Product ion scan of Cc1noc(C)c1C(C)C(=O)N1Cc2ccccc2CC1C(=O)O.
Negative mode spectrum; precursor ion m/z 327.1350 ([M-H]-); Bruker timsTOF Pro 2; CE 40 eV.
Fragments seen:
strong (>30%): 176.0718 [C10H10NO2-] 198.0927 [C13H12NO-]
medium (5-30%): 83.0498 103.0561 [C8H7-] 109.0299 115.0550 [C9H7-] 130.0658 [C9H8N-] 183.0680
weak (<5%): 105.0689 105.0729 [C8H9-] 116.0489 128.0485 138.0585 [C7H8NO2-] 155.0854 158.0608 [C10H8NO-] 224.1054
CCS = 179.1
